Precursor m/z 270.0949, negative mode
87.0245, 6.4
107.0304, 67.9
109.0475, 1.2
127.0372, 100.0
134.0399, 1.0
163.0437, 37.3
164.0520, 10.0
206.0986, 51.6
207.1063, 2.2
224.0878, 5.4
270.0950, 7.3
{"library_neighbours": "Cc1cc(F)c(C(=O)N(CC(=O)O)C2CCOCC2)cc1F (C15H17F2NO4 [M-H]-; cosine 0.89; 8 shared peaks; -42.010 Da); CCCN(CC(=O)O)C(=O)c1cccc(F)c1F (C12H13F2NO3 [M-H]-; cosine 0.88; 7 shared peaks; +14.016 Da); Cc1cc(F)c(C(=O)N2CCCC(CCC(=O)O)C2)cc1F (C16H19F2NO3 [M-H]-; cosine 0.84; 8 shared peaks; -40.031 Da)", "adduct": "[M-H]-", "candidate_formulas": "C13H15F2NO3 (+0.7 ppm), C8H21N3O3S2 (-0.9 ppm), C8H16ClF2N5O (+3.8 ppm), C10H22ClNO3S (+4.7 ppm), C11H12F3N5 (-8.5 ppm); 23 CHNOPSFCl formulas within 10 ppm", "formula": "C13H15F2NO3", "fragments": "206.0986 C12H13FNO-; 164.0520 C9H7FNO-; 163.0437 C9H6FNO-; 127.0372 C7H5F2-; 107.0304 C7H4F-", "smiles": "CCCN(CC(=O)O)C(=O)c1cc(F)c(C)cc1F", "instrument": "Bruker timsTOF Pro 2", "collision_energy": "20/40/60 eV combined", "ccs": "163.2"}
